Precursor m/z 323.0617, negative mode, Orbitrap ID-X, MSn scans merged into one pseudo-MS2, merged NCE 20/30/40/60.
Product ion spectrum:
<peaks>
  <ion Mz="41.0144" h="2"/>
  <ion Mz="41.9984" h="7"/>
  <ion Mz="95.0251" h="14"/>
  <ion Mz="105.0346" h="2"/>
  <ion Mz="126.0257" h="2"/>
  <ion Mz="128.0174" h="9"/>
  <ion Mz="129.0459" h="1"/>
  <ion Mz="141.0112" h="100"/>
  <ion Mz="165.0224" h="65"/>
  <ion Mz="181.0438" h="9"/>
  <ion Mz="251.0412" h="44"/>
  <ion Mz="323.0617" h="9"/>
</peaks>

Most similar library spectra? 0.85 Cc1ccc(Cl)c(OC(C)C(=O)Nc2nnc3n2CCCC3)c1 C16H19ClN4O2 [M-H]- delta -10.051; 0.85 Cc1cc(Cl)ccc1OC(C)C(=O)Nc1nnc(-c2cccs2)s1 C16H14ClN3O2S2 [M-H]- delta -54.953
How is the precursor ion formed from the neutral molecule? [M-H]-
Proposed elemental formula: C15H17ClN2O2S
Suggested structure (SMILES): Cc1cc(Cl)ccc1OC(C)C(=O)Nc1nc(C)c(C)s1
Compound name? 2-(4-chloro-2-methylphenoxy)-N-(4,5-dimethyl-1,3-thiazol-2-yl)propanamide
